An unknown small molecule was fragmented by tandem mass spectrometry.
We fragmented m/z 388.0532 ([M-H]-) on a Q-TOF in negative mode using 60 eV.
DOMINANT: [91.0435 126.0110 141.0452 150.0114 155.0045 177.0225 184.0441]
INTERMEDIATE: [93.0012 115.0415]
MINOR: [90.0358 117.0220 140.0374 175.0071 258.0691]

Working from [M-H]-: M = 388.0532 + 1.0073 = 389.0605 Da.
Mass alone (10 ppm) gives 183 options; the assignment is C18H16ClN3O3S, error +1.0 ppm, RDBE 12.
Taking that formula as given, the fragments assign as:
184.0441 C8H10NO2S-, loss of C10H5ClN2O
177.0225 C9H6ClN2-, loss of C9H9NO3S
141.0452 C9H5N2-, loss of C9H10ClNO3S
93.0012 C2H5O2S-, loss of C16H10ClN3O
91.0435 C6H5N-, loss of C12H10ClN2O3S
Confirmed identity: 1-(3-chlorophenyl)-N-[3-(ethanesulfonyl)phenyl]-1H-pyrazole-4-carboxamide, C18H16ClN3O3S, CCS(=O)(=O)c1cccc(NC(=O)c2cnn(-c3cccc(Cl)c3)c2)c1
